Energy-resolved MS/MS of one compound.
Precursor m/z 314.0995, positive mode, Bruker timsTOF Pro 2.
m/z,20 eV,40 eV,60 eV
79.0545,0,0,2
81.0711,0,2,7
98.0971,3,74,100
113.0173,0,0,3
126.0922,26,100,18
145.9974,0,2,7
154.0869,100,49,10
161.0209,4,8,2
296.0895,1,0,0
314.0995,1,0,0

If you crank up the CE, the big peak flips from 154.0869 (C8H12NO2+) to 98.0971 (C6H12N+).
Adduct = [M+H]+
Fragments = 154.0869 C8H12NO2+, 126.0922 C7H12NO+, 98.0971 C6H12N+
Formula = C13H19N3O2S2
Name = N-[4-methyl-5-(methylsulfanyl)-1,3-thiazol-2-yl]-2-(2-oxoazepan-1-yl)acetamide
Smiles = Cc1nc(NC(=O)CN2CCCCCC2=O)sc1SC
